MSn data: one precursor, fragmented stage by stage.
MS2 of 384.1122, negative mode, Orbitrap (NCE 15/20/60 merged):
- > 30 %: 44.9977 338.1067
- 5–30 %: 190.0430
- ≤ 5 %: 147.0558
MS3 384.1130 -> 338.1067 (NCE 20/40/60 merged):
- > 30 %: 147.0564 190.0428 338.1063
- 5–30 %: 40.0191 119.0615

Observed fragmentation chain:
C20H19ClN3O3- -(CH2O2)-> C19H17ClN3O-
- How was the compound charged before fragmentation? [M+HCOO]-
- Candidate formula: C19H18ClN3O
- Annotated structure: CC(NC(=O)c1cc(-c2ccc(Cl)cc2)cn1C)c1cccnc1
- Putative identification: 4-(4-CHLOROPHENYL)-1-METHYL-N-[1-(PYRIDIN-3-YL)ETHYL]-1H-PYRROLE-2-CARBOXAMIDE
